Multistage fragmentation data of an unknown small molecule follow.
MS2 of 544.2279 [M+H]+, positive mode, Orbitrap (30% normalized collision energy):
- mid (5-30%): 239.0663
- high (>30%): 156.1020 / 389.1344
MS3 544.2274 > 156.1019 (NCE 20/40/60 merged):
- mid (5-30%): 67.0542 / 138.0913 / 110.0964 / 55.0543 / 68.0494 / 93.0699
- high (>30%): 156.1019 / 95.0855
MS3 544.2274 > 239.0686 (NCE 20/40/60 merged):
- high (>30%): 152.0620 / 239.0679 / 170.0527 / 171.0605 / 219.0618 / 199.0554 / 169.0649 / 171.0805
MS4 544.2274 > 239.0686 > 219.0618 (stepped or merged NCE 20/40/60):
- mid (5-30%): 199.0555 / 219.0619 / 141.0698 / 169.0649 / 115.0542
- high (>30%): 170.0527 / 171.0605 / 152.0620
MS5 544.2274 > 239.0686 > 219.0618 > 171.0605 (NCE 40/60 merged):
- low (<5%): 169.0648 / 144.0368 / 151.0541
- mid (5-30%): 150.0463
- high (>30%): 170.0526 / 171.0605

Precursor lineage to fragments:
C28H32F6NO3+ -(C20H18F6O)-> C8H14NO2+
formula	C28H31F6NO3
name	Autotaxin modulator 1
smiles	CC(c1ccc2ccc(OC3CCC(C(F)(F)F)CC3)c(C(F)(F)F)c2c1)N1C2CCC1CC(C(=O)O)C2
